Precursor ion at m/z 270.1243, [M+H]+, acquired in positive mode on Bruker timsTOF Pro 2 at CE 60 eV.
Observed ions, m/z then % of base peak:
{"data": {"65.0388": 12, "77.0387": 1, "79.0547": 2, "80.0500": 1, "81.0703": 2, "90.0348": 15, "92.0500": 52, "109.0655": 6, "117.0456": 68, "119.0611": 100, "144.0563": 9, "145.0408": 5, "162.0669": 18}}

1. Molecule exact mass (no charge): 269.1164
2. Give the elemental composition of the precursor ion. C15H16N3O2+
3. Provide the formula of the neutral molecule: C15H15N3O2
4. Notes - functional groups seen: amide, benzene ring, furan, imidazole
5. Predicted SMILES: Cc1ccc(C(C)NC(=O)c2ccc3[nH]cnc3c2)o1
